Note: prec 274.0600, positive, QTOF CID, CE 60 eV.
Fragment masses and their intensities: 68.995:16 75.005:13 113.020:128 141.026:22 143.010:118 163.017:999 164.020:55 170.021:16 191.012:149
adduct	[M+H]+
neutral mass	273.0525
precursor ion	C11H8F4N3O+
formula	C11H7F4N3O
groups	amide; benzene ring; pyrazole; trifluoromethyl; aryl fluoride
smiles	O=C(Nc1cc[nH]n1)c1cccc(C(F)(F)F)c1F
